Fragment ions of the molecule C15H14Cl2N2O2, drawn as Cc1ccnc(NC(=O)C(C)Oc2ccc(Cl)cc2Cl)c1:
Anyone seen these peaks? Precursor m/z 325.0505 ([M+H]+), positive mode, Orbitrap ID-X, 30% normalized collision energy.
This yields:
peak_mz	RelativeIntensity
108.068	33
109.076	4
135.055	8
135.091	20
163.086	5
164.094	100
307.040	3
325.050	9
